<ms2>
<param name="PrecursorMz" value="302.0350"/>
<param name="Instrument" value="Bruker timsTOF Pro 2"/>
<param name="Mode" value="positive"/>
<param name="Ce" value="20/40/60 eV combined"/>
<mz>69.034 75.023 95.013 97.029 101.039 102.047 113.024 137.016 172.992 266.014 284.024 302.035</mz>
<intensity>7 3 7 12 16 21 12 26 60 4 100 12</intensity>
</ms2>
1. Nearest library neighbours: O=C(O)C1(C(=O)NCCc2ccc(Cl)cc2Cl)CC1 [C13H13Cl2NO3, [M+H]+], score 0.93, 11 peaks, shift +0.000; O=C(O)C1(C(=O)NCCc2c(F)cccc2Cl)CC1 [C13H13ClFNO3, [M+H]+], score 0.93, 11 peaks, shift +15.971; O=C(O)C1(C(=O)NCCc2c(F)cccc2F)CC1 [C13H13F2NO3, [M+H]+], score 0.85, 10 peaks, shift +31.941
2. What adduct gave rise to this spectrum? [M+H]+
3. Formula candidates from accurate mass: C13H13Cl2NO3 (+1.6 ppm), C10H4FN9S (-5.7 ppm), C7H13ClF4NO3P (+6.5 ppm); 59 CHNOPSFCl formulas within 10 ppm
4. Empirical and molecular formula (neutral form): C13H13Cl2NO3
5. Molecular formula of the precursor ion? C13H14Cl2NO3+
6. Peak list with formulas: 284.024 C13H12Cl2NO2+, 172.992 C8H7Cl2+, 137.016 C8H6Cl+, 113.024 C5H5O3+, 102.047 C8H6+, 101.039 C8H5+, 97.029 C5H5O2+, 95.013 C5H3O2+
7. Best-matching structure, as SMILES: O=C(O)C1(C(=O)NCCc2c(Cl)cccc2Cl)CC1
8. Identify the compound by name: 1-{[2-(2,6-dichlorophenyl)ethyl]carbamoyl}cyclopropane-1-carboxylic acid
